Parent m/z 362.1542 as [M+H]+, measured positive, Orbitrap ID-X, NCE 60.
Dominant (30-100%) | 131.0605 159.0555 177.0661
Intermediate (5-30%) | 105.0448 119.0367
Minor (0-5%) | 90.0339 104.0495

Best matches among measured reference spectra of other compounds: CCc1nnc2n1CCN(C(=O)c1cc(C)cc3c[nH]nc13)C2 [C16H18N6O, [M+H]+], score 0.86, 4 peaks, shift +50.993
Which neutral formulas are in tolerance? C14H26ClF2NO5 (+0.5 ppm), C18H23N3O3S (+2.5 ppm), C14H22F2N5O2P (-2.8 ppm), C16H25FNO5P (+4.1 ppm); 39 CHNOPSFCl formulas within 5 ppm
Formula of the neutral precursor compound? C18H23N3O3S
Can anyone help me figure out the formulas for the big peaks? 159.0555 C9H7N2O+, 131.0605 C8H7N2+
Name: 4-{3-methylimidazo[1,5-a]pyridine-1-carbonyl}-1lambda6-thia-4-azaspiro[5.5]undecane-1,1-dione
Canonical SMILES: Cc1nc(C(=O)N2CCS(=O)(=O)C3(CCCCC3)C2)c2ccccn12
